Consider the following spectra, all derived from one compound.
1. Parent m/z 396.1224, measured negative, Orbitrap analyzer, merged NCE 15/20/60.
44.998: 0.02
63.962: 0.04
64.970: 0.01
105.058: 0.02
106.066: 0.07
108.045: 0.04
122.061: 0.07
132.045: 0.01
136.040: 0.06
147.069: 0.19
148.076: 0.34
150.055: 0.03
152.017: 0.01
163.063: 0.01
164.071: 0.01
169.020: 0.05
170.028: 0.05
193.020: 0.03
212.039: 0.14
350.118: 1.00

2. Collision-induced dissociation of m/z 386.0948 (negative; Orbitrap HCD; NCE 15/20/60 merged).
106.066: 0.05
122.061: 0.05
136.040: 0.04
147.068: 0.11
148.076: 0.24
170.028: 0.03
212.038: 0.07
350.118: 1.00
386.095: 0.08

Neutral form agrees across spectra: 351.1242 from 396.1224 as [M+HCOO]-; 351.1254 from 386.0948 as [M+Cl]-.
{"formula": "C16H21N3O4S", "fragments": "from the [M+HCOO]- precursor, 350.118 C16H20N3O4S-, 212.039 C9H10NO3S-, 148.076 C9H10NO-, 147.069 C9H9NO-, 106.066 C7H8N-", "smiles": "CC(=O)Nc1cc(S(=O)(=O)N2CCN(C3CC3)C(=O)C2)ccc1C"}
